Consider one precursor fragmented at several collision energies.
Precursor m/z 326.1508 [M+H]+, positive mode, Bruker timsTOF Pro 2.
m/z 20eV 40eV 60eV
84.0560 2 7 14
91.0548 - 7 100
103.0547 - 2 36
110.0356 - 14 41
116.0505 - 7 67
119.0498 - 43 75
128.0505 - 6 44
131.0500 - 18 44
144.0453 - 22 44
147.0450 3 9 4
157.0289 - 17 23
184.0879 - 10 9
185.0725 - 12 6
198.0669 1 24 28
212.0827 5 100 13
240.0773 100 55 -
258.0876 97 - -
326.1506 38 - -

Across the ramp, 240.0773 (C13H10N3O2+) is the base peak at the low end and 91.0548 (C7H7+) at the high end.
Q: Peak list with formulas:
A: 258.0876 C13H12N3O3+; 240.0773 C13H10N3O2+; 212.0827 C12H10N3O+; 198.0669 C11H8N3O+; 185.0725 C11H9N2O+; 157.0289 C10H5O2+; 144.0453 C9H6NO+; 131.0500 C9H7O+
Q: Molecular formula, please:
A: C18H19N3O3
Q: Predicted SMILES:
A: O=C1OC(C(=O)Nc2ccnn2C2CCCC2)Cc2ccccc21
